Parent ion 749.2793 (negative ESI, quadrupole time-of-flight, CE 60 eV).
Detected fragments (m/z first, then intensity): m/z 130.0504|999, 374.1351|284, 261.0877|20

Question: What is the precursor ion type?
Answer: [2M-H]-
Question: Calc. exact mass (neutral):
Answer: 375.1430
Question: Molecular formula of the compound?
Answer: C18H21N3O6
Question: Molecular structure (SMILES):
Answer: COc1ccc(-c2noc(CCCC(=O)N3CCOC(C(=O)O)C3)n2)cc1
